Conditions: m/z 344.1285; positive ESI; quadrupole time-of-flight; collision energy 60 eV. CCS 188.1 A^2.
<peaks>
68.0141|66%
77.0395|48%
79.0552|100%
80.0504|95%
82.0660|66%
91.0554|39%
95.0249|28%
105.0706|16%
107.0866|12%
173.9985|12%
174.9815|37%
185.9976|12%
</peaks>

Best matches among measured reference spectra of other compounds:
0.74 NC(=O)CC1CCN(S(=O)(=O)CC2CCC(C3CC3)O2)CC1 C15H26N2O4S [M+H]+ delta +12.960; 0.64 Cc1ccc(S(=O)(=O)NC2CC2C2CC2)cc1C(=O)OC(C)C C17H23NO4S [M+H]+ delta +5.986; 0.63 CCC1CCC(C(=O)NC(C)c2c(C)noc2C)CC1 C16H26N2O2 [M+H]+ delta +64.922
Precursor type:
[M+H]+
What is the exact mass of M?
343.1202
What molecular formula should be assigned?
C14H21N3O5S
Formula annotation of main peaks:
91.0554 C7H7+, 82.0660 C5H8N+, 80.0504 C5H6N+, 79.0552 C6H7+, 77.0395 C6H5+
Structural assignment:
O=S(=O)(c1[nH]ncc1C(=O)OCC)N1CCC2CCC(O)C1C2
